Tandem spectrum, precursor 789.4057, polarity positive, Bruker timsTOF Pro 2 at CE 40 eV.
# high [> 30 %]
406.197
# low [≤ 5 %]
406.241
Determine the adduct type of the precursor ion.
[2M+Na]+
Proposed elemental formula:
C19H25N7O2
Fragment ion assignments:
406.197 C19H25N7NaO2+
How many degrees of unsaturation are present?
11
